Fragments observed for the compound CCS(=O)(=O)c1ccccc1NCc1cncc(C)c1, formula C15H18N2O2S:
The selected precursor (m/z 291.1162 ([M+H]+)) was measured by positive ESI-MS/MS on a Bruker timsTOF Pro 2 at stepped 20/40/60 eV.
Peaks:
strong (>30%): 106.066 [C7H8N+] 198.115 [C13H14N2+] 291.116 [C15H19N2O2S+]
medium (5-30%): 77.039 [C6H5+] 79.055 [C6H7+] 197.108 [C13H13N2+]
weak (<5%): 92.050 [C6H6N+] 94.066 [C6H8N+] 180.081 [C13H10N+] 182.090 183.092 [C12H11N2+]
